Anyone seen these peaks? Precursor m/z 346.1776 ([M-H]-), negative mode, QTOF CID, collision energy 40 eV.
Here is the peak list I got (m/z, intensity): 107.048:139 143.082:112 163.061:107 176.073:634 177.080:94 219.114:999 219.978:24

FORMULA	C18H25N3O4
SMILES	Cc1ccc(O)c(C(=O)N2CCN(C(=O)CN3CCOCC3)CC2)c1
